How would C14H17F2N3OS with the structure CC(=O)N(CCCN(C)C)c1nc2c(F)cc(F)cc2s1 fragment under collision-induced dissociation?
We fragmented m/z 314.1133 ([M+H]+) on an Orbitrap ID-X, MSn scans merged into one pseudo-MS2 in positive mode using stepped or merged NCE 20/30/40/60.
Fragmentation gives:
[58.0650:3]
[101.0197:3]
[108.0243:9]
[151.9964:9]
[170.9949:4]
[172.0027:34]
[180.0026:7]
[199.0136:60]
[227.0450:100]
[269.0555:37]
[272.1029:12]
[314.1133:32]
